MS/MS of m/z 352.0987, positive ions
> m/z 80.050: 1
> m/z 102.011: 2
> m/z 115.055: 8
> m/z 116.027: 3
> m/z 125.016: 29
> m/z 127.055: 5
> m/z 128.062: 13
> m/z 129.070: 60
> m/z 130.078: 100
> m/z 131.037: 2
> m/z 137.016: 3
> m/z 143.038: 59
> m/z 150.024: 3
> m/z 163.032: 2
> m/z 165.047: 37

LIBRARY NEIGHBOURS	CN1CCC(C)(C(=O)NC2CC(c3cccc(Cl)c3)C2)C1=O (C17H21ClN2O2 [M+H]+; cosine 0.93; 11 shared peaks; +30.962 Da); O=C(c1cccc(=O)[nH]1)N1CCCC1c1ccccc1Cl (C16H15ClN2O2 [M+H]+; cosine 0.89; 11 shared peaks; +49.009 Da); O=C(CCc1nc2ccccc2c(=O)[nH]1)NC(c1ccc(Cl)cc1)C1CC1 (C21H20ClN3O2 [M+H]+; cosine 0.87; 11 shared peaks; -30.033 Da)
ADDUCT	[M+H]+
FORMULA	C17H19Cl2N3O
FRAGMENTS	165.047 C10H10Cl+, 143.038 C6H8ClN2+, 130.078 C10H10+, 129.070 C10H9+, 128.062 C10H8+, 127.055 C10H7+, 125.016 C7H6Cl+, 115.055 C9H7+
DIAGNOSTIC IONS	125.016 = chlorobenzyl
SMILES	Cc1nn(CC(=O)NC2CC(c3ccc(Cl)cc3)C2)c(C)c1Cl
INSTRUMENT	Bruker timsTOF Pro 2
COLLISION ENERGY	40 eV
CCS	194.2
